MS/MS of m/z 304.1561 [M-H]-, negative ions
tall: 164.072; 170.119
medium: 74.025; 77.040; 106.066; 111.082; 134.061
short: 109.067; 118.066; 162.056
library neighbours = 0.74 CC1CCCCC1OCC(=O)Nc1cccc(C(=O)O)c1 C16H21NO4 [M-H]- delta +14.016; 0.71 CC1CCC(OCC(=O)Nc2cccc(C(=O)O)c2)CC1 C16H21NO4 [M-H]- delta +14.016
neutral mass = 305.1627
candidate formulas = C10H20F5N5 (-1.7 ppm), C17H23NO4 (+2.2 ppm), C12H24ClN5O2 (+5.0 ppm); 18 CHNOPSFCl formulas within 10 ppm
formula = C17H23NO4
rdbe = 7
name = 3-({2-[(2-methylcyclohexyl)oxy]acetamido}methyl)benzoic acid
smiles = CC1CCCCC1OCC(=O)NCc1cccc(C(=O)O)c1
instrument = Bruker timsTOF Pro 2
collision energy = 40 eV
ccs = 175.3
